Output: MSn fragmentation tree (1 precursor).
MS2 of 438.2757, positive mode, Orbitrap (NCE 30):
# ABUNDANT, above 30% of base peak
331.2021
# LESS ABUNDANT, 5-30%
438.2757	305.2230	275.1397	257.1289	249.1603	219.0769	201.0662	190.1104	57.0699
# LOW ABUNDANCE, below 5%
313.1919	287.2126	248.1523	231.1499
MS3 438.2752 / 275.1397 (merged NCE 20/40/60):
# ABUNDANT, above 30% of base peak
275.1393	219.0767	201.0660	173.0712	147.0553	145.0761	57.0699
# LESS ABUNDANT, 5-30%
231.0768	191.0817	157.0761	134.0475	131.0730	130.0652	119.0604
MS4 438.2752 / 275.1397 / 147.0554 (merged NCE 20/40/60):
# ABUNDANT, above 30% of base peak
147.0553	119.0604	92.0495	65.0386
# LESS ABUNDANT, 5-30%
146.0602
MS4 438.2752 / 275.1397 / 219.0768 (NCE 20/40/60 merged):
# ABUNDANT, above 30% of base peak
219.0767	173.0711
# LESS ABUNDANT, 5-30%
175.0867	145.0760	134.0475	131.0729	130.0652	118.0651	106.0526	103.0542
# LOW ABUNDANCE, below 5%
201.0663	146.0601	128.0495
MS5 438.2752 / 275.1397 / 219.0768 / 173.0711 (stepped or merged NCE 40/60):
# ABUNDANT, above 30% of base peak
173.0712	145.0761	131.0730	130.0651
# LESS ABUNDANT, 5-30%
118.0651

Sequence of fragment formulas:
C26H36N3O3+, minus C11H17N gives C15H19N2O3+, minus C7H12O2 gives C8H7N2O+
C26H36N3O3+, minus C11H17N gives C15H19N2O3+, minus C4H8 gives C11H11N2O3+, minus CH2O2 gives C10H9N2O+
Which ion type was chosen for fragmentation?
[M+H]+
Suggest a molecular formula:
C26H35N3O3
What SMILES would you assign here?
Cc1ccc(NC(=O)Nc2cc(C3CC3C(=O)O)ccc2N(CC(C)C)CC(C)C)cc1
Identified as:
IDO-IN-4
